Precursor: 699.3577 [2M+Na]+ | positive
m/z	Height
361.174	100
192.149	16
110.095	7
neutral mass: 338.1855
formula: C18H22N6O
fragments: 361.174 C18H22N6NaO+; 192.149 C11H18N3+; 110.095 C7H12N+
groups: tertiary amine; pyridine; piperidine; pyrazole
smiles: Cc1cnn(CC2CCCCN2Cc2nc(-c3ccccn3)no2)c1
name: 2-[5-({2-[(4-methyl-1H-pyrazol-1-yl)methyl]piperidin-1-yl}methyl)-1,2,4-oxadiazol-3-yl]pyridine
instrument: Bruker timsTOF Pro 2
collision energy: 20/40/60 eV combined
ccs: 249.5
